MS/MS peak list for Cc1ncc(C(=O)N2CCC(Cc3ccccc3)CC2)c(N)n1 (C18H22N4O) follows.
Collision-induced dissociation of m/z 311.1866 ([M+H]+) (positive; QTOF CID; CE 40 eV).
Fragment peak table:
M/Z:
68.014 91.055 95.024 97.040 136.051 138.066 174.128 176.144 253.134 311.187
Intensity:
0.09 0.07 0.46 0.25 0.33 1.00 0.20 0.54 0.06 0.17
